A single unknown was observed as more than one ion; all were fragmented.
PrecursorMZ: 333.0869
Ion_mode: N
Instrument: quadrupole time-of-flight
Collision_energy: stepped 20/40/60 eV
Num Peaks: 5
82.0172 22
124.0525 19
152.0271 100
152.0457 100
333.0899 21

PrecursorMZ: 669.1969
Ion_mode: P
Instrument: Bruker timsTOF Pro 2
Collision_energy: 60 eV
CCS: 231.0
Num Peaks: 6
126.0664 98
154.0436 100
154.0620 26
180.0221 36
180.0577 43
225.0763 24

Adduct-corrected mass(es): 334.0942 from 333.0869 as [M-H]-, 334.0948 from 669.1969 as [2M+H]+.
FORMULA	C14H15ClN6O2
FRAGMENTS	from the [M-H]- precursor, 152.0271 C8H7ClN-
SMILES	C(C(=O)NC(C)C(=O)N1CCc2ccc(Cl)cc21)n1cnnn1
NAME	N-[(2R)-1-(6-chloro-2,3-dihydro-1H-indol-1-yl)-1-oxopropan-2-yl]-2-(1H-1,2,3,4-tetrazol-1-yl)acetamide
